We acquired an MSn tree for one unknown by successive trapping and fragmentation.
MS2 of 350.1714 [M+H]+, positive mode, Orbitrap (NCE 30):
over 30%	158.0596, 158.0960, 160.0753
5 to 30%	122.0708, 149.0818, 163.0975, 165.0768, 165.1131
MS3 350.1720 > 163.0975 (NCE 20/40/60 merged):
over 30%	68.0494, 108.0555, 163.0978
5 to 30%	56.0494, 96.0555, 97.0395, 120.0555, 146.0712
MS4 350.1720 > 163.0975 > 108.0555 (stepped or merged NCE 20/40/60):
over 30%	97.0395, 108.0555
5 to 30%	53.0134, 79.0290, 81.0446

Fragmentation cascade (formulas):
C18H20N7O+ -(C10H9N3O)-> C8H11N4+ -(C3H5N)-> C5H6N3+
What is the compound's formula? C18H19N7O. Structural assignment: Cc1ccc(-n2cc(C(=O)N3CCN(c4ncccn4)CC3)nn2)cc1.
